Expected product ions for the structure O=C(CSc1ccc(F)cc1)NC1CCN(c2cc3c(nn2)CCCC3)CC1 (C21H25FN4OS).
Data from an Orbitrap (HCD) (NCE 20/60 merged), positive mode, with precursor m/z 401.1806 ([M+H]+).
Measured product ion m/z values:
Mz 401.1803 Int 999 = C21H26FN4OS+ | Mz 162.1025 Int 452 = C9H12N3+ | Mz 176.1183 Int 244 = C10H14N3+ | Mz 216.1496 Int 223 = C13H18N3+ | Mz 150.1025 Int 92 = C8H12N3+ | Mz 188.1182 Int 79 = C11H14N3+ | Mz 135.0916 Int 39 = C8H11N2+ | Mz 134.0838 Int 37 = C8H10N2+
